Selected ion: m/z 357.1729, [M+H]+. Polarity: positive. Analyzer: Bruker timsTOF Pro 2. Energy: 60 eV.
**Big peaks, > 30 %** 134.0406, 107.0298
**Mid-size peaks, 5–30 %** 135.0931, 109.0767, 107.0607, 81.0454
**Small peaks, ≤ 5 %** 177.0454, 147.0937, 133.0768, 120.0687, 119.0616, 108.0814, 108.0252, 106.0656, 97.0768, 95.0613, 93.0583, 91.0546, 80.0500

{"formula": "C19H21FN4O2", "groups": "amide; nitrile; benzene ring; pyrazole; aryl fluoride", "smiles": "CCn1cc(C2OCCCC2C(=O)NCc2ccc(C#N)c(F)c2)cn1"}
